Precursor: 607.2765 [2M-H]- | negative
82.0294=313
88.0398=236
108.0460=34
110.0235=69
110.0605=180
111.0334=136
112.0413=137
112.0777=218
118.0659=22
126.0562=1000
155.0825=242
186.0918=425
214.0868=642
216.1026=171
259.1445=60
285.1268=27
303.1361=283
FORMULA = C16H20N2O4
GROUPS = carboxylic acid; amide; lactam; benzene ring
SMILES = O=C(O)CN(C)C(=O)C1CC(=O)N(CCc2ccccc2)C1
NAME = 2-{N-methyl-1-[5-oxo-1-(2-phenylethyl)pyrrolidin-3-yl]formamido}acetic acid
INSTRUMENT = Bruker timsTOF Pro 2
COLLISION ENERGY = 60 eV
CCS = 238.5
